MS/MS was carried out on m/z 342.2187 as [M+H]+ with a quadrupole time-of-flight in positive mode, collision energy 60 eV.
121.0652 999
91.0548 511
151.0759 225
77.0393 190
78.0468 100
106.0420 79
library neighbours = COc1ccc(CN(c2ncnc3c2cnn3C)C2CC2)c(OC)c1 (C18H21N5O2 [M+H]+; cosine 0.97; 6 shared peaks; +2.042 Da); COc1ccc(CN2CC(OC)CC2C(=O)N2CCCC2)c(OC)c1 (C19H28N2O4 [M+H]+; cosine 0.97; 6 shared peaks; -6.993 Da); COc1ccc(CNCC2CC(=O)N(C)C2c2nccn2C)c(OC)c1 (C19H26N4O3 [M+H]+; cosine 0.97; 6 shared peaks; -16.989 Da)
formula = C20H27N3O2
diagnostic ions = 121.0652 = methoxybenzyl, 91.0548 = benzyl/tropylium, 77.0393 = phenyl
smiles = COc1ccc(CNC2CCN(Cc3ccncc3)CC2)c(OC)c1
